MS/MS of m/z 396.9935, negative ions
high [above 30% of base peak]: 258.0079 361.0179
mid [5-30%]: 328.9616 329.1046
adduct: [M-H]-
neutral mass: 398.0007
candidate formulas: C15H12Cl2N4O3S (+0.2 ppm), C13H5ClF6N4O2 (+0.6 ppm), C14H10ClF3O8 (-2.1 ppm), C15H8F2N2O7S (-3.1 ppm); 128 CHNOPSFCl formulas within 5 ppm
formula: C15H12Cl2N4O3S
precursor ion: C15H11Cl2N4O3S-
smiles: COCc1nnc(NC(=O)c2c(-c3c(Cl)cccc3Cl)noc2C)s1
instrument: Orbitrap ID-X
collision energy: 30% (normalized)
